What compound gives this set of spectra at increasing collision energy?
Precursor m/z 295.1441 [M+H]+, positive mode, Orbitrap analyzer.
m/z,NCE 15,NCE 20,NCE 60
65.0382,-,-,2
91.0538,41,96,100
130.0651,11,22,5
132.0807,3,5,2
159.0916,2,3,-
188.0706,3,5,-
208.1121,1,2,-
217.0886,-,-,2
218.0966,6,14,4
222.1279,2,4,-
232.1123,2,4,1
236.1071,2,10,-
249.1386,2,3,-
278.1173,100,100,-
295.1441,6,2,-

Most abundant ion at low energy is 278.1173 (C18H16NO2+); at high energy it is 91.0538 (C7H7+).
Q: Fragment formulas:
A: 278.1173 C18H16NO2+, 130.0651 C9H8N+, 91.0538 C7H7+
Q: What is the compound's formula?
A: C18H18N2O2
Q: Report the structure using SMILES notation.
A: C(OC(=O)C(N)Cc1c[nH]c2ccccc12)c1ccccc1
Q: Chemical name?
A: L-Tryptophan benzyl ester
